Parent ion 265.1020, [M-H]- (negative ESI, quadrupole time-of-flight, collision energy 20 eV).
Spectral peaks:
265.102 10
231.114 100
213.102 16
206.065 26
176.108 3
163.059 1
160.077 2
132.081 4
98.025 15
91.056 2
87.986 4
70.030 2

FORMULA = C13H18N2O2S
SMILES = Cc1ccc(C(C)NC(=O)CSCC(N)=O)cc1
NAME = 2-[(carbamoylmethyl)sulfanyl]-N-[1-(4-methylphenyl)ethyl]acetamide
